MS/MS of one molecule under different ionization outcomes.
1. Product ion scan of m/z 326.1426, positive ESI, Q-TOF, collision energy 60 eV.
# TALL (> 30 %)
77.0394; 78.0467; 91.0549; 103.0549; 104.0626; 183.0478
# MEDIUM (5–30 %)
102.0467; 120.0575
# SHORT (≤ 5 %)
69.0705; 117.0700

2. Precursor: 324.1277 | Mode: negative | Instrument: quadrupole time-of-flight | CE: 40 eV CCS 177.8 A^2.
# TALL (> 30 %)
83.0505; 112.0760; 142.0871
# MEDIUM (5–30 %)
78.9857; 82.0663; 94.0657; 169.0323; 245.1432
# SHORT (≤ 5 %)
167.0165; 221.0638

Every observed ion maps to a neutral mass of 325.1353 from 326.1426 as [M+H]+; 325.1350 from 324.1277 as [M-H]-.
- Top-ranked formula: C16H23NO4S
- Fragment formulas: from the [M+H]+ precursor, 104.0626 C8H8+; 103.0549 C8H7+; 91.0549 C7H7+; 78.0467 C6H6+; 77.0394 C6H5+
- Deduced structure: Cc1ccc(CNC(=O)C2(C(C)C)COC2)cc1S(C)(=O)=O
